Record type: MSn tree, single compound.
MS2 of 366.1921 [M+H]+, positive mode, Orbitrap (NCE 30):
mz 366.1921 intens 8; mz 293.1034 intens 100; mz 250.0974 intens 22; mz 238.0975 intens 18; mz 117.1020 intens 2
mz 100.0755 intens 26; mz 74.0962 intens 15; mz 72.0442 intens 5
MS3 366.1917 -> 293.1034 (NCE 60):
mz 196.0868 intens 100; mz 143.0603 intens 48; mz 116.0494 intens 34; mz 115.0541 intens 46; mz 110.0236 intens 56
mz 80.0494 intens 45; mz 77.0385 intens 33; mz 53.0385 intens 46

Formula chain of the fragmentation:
C20H24N5O2+ -(C4H11N)-> C16H13N4O2+
Q: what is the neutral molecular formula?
C20H23N5O2
Top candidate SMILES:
c1(-c2ccccc2)cc2nc3c(c(=O)n2[nH]1)CN(C(=O)N(CC)CC)CC3
